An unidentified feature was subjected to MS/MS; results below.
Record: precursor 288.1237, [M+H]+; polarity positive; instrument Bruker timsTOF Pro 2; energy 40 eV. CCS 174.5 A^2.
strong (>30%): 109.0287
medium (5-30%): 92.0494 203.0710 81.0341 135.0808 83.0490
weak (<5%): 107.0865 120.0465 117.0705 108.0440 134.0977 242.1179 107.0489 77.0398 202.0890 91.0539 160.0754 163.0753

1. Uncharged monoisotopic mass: 287.1158
2. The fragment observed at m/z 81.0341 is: C5H5O+
3. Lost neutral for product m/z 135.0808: C7H7NO3
4. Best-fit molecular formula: C16H17NO4
5. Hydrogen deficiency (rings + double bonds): 9
6. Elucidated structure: c1cc(C(C)(C)C(=O)O)ccc1NC(=O)c1coc(C)c1
